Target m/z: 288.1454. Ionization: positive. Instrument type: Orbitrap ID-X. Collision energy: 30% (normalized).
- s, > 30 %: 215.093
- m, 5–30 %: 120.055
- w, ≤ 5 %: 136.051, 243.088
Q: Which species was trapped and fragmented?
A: [M+H]+
Q: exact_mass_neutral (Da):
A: 287.1382
Q: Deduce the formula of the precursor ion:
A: C14H18N5O2+
Q: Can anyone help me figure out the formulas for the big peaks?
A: 215.093 C11H11N4O+, 120.055 C6H6N3+
Q: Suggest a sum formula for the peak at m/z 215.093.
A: C11H11N4O+
Q: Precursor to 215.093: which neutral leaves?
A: C3H7NO
Q: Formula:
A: C14H17N5O2
Q: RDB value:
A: 9
Q: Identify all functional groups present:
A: amide, pyrrolidine, imidazole
Q: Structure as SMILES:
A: CN(C)C(=O)C1CCCN1C(=O)c1nccn2ccnc12
